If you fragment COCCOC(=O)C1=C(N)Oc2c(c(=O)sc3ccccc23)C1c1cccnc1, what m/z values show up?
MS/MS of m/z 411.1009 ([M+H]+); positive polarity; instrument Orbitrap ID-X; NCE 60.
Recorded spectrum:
240.0478 999 C14H10NOS+
268.0426 994 C15H10NO2S+
79.0212 236
174.9698 193
99.0077 90 C4H3O3+
137.0057 46
307.0536 44 C17H11N2O2S+
171.0554 43 C10H7N2O+
